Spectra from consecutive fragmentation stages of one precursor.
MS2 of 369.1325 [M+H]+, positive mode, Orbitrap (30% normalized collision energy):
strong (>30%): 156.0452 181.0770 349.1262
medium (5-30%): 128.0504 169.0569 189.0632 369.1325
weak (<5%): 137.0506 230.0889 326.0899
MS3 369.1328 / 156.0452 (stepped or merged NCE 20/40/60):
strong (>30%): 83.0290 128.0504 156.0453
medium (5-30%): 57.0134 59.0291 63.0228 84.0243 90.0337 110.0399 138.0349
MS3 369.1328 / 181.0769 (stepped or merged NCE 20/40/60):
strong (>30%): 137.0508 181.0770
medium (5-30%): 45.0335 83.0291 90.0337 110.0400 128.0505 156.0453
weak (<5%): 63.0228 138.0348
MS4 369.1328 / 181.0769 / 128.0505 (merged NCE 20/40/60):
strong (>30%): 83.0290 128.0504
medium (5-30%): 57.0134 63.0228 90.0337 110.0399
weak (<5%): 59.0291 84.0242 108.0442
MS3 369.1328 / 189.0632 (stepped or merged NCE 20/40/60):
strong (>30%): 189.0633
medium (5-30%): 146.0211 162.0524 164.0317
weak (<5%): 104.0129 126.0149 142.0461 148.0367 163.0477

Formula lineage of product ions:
C17H17F4N4O+, minus C7H11F4N3 gives C10H6NO+
C17H17F4N4O+, minus C8H7F3N2 gives C9H10FN2O+
C17H17F4N4O+, minus C9H9FN2O gives C8H8F3N2+
- Identify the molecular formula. C17H16F4N4O
- Any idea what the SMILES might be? Cc1cnc(C(=O)N2CCN(c3ccc(C(F)(F)F)cn3)CC2)c(F)c1
